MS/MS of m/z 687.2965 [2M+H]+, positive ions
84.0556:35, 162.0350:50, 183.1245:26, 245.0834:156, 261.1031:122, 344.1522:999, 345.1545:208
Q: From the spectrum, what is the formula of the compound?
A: C17H18FN5O2
Q: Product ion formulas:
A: 344.1522 C17H19FN5O2+, 261.1031 C14H14FN2O2+, 162.0350 C9H5FNO+, 84.0556 C3H6N3+
Q: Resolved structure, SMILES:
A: COC1CC(c2nncn2C)N(C(=O)c2cc3c(F)cccc3[nH]2)C1
Q: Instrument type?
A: Bruker timsTOF Pro 2
Q: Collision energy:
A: 40 eV
Q: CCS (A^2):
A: 245.5
